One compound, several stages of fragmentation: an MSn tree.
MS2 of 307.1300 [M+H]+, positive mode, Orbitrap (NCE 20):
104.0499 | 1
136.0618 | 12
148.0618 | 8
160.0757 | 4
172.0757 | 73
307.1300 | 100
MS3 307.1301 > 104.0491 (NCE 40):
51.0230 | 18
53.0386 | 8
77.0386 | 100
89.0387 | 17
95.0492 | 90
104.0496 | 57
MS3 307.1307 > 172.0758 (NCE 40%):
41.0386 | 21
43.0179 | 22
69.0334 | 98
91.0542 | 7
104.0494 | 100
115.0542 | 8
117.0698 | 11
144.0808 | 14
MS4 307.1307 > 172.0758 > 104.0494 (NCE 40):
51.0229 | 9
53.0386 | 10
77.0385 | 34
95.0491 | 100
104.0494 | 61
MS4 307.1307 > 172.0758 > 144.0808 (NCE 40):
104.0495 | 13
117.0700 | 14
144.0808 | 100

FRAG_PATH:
C16H15N6O+ -(C5H5N5)-> C11H10NO+ -(CO)-> C10H10N+
Which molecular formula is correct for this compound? C16H14N6O
Proposed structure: C(Cc1coc(-c2ccccc2)n1)Nc1ncnc2[nH]ncc12
